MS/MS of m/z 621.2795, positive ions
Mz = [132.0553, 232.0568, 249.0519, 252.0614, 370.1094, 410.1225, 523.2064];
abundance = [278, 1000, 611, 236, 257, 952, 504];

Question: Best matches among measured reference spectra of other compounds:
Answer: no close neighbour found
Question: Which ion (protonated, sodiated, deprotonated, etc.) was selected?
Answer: [M+H]+
Question: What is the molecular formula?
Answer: C33H35F3N6O3
Question: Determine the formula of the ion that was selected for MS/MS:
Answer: C33H36F3N6O3+
Question: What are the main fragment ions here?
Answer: 523.2064 C27H26F3N6O2+; 410.1225 C21H15F3N5O+; 132.0553 C7H6N3+
Question: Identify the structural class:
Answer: Organoheterocyclic compounds > Benzimidazoles
Question: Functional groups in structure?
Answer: amide, alcohol, benzene ring, imidazole, pyrazole, trifluoromethyl
Question: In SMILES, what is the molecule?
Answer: FC(F)(F)Oc1ccccc1-c1ccc2[nH]nc(Nc3nc4cc(C(=O)NCCC(C)C)ccc4n3C3CCC(O)CC3)c2c1
Question: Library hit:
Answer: IRAK inhibitor 4
Question: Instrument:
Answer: Orbitrap ID-X
Question: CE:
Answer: NCE 60
